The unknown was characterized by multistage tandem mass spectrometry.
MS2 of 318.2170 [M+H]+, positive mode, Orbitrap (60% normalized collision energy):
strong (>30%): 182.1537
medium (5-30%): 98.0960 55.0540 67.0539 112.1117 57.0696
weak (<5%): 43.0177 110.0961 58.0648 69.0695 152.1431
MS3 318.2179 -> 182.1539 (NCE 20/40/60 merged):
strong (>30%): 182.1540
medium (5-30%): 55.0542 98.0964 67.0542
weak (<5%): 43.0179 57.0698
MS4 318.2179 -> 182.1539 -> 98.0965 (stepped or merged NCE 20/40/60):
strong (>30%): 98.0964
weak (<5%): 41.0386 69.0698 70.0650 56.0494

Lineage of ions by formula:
C18H28N3O2+ -(C7H8N2O)-> C11H20NO+ -(C5H8O)-> C6H12N+
formula: C18H27N3O2
smiles: c1nc(OCC2CCN(CC3CCOC3)CC2)cc(C2CC2)n1
